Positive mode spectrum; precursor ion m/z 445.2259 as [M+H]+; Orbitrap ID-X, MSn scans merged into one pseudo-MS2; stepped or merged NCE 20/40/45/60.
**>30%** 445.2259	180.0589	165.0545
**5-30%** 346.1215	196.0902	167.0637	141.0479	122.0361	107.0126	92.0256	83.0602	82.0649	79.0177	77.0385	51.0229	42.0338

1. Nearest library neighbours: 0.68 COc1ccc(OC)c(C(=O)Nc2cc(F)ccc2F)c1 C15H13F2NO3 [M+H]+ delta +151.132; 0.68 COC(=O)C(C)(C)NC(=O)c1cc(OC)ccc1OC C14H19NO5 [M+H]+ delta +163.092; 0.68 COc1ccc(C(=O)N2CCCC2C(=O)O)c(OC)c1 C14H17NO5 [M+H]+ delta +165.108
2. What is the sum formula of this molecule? C23H32N4O3S
3. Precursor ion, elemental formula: C23H33N4O3S+
4. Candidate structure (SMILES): COc1ccc(C(=O)N2CCN(c3nc(CN4CCC(C)CC4)cs3)CC2)c(OC)c1
5. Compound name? 1-(2,4-DIMETHOXYBENZOYL)-4-{4-[(4-METHYLPIPERIDIN-1-YL)METHYL]-1,3-THIAZOL-2-YL}PIPERAZINE
